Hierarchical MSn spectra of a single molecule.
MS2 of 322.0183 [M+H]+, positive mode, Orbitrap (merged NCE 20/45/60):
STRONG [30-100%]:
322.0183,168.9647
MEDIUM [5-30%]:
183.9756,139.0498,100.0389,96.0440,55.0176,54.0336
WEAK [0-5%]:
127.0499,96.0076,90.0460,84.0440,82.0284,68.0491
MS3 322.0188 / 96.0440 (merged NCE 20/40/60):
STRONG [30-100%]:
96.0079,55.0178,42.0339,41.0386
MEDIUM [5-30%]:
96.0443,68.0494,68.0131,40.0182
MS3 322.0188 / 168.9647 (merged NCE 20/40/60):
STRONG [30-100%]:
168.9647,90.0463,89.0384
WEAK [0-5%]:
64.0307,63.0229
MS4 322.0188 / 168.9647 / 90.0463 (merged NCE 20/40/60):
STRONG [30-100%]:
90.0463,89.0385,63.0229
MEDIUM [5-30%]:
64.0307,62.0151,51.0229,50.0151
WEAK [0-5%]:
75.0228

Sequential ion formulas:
C13H13BrN3O2+, minus C6H7N3O2 gives C7H6Br+, minus Br gives C7H6+
{"formula": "C13H12BrN3O2", "smiles": "COc1ncc(C(=O)NCc2cccc(Br)c2)cn1", "name": "N-[(3-BROMOPHENYL)METHYL]-2-METHOXYPYRIMIDINE-5-CARBOXAMIDE"}
